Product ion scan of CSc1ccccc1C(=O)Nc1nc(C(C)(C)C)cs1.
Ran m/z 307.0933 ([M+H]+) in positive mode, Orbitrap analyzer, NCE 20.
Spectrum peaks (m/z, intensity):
strong (>30%): 151.021 [C8H7OS+] 236.020 307.093 [C15H19N2OS2+]
medium (5-30%): 72.080 110.990
